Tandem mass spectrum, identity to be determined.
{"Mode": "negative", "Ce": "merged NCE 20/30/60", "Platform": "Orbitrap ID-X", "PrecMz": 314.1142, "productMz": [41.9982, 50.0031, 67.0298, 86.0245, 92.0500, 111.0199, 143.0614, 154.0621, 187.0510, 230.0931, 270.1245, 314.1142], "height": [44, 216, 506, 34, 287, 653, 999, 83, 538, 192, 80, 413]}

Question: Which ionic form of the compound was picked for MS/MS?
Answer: [M-H]-
Question: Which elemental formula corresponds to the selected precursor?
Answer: C16H16N3O4-
Question: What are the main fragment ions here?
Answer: 270.1245 C15H16N3O2-; 230.0931 C12H12N3O2-; 154.0621 C6H8N3O2-; 143.0614 C9H7N2-; 86.0245 C3H4NO2-; 67.0298 C3H3N2-; 50.0031 C3N-; 41.9982 CNO-
Question: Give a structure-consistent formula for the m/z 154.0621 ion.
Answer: C6H8N3O2-
Question: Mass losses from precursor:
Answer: CO2 (carbon dioxide) to 270.1245
Question: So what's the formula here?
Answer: C16H17N3O4
Question: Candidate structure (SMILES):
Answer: O=C(O)CC1CN(C(=O)c2cncn2-c2ccccc2)CCO1
